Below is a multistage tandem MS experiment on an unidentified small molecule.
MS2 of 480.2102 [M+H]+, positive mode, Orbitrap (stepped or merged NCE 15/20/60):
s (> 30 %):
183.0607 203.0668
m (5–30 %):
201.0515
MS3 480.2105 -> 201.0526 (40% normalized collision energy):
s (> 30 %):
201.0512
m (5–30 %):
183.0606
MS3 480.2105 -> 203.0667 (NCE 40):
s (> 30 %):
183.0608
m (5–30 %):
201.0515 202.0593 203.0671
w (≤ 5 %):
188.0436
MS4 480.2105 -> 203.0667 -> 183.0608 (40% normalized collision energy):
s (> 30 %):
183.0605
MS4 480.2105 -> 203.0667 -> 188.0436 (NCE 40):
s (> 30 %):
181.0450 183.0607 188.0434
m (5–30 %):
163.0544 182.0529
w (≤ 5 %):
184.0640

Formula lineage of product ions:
C27H28F2N3O3+ -(C14H19N3O3)-> C13H9F2+ -(FH)-> C13H8F+
C27H28F2N3O3+ -(C14H19N3O3)-> C13H9F2+ -(CH3)-> C12H6F2+
Formula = C27H27F2N3O3
Smiles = N1(C(=O)NC(Cc2ccccc2)C(=O)O)CCN(C(c2ccc(F)cc2)c2ccc(F)cc2)CC1
